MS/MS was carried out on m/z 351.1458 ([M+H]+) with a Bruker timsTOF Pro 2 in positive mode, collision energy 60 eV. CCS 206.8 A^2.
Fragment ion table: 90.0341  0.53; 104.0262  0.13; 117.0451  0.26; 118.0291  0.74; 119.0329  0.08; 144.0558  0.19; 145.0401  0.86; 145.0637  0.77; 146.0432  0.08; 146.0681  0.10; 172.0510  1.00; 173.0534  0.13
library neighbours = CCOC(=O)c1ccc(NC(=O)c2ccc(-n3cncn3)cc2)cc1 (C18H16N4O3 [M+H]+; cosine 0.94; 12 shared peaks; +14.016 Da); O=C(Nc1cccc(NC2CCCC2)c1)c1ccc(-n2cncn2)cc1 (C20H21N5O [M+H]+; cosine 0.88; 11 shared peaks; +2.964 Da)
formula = C19H18N4O3
smiles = CC(C)OC(=O)c1ccc(NC(=O)c2ccc(-n3cncn3)cc2)cc1
name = propan-2-yl 4-[4-(1H-1,2,4-triazol-1-yl)benzamido]benzoate
